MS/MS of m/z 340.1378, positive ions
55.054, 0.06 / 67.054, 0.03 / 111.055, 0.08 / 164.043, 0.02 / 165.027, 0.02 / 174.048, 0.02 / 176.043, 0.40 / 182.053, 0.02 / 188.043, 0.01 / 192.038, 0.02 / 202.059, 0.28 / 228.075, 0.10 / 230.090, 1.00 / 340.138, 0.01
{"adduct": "[M+H]+", "candidate_formulas": "C15H16F3N5O (-0.5 ppm), C10H22N5O6P (-0.7 ppm), C20H21NO2S (+3.6 ppm), C12H17N7O5 (+4.1 ppm); 24 CHNOPSFCl formulas within 5 ppm", "formula": "C15H16F3N5O", "smiles": "Cc1cnc(OC2CCN(c3nccc(C(F)(F)F)n3)CC2)nc1", "instrument": "Orbitrap ID-X", "collision_energy": "stepped or merged NCE 15/20/60"}
